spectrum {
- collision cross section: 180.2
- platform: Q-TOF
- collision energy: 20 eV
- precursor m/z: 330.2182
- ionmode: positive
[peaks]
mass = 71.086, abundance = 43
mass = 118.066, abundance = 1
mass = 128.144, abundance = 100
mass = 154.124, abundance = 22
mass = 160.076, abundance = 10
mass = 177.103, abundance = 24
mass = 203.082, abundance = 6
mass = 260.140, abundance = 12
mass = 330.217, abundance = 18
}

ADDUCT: [M+H]+
FORMULA: C19H27N3O2
SMILES: CC(C)C(C)N(C(=O)NCC1CC(=O)Nc2ccccc21)C1CC1
NAME: 3-cyclopropyl-3-(3-methylbutan-2-yl)-1-[(2-oxo-1,2,3,4-tetrahydroquinolin-4-yl)methyl]urea
